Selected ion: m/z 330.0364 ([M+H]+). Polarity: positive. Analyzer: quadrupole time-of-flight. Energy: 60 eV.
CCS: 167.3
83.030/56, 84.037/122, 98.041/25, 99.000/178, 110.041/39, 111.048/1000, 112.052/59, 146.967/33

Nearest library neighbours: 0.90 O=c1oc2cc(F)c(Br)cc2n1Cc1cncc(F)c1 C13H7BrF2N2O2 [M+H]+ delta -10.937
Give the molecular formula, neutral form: C14H13ClFNO3S
Assigned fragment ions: 146.967 C5H4ClOS+, 110.041 C6H5FN+, 99.000 C5H4Cl+
Notes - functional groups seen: aniline nitrogen, sulfonamide, benzene ring, aryl fluoride, aryl chloride
Tentative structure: CCOc1ccc(Cl)cc1S(=O)(=O)Nc1ccc(F)cc1
